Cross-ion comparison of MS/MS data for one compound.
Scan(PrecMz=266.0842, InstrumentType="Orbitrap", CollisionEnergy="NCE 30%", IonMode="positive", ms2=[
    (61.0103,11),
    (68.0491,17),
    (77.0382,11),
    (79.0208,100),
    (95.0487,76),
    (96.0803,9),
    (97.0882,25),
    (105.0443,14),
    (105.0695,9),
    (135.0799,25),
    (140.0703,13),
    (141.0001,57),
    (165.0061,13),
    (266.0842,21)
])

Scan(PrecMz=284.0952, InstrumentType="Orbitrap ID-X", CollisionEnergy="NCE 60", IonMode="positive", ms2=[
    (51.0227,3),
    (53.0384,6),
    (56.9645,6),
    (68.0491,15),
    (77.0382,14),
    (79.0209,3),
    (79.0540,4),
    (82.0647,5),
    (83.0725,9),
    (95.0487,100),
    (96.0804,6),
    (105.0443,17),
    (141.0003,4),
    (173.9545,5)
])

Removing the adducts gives 283.0875 from 266.0842 as [M+H-H2O]+, 283.0879 from 284.0952 as [M+H]+.
Assigned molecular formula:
C13H17NO4S
Which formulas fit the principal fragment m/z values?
from the [M+H-H2O]+ precursor, 141.0001 C6H5O2S+, 140.0703 C7H10NO2+, 97.0882 C6H11N+, 95.0487 C6H7O+, 68.0491 C4H6N+
Proposed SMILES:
O=C(O)CC1CCCN(S(=O)(=O)c2ccccc2)C1
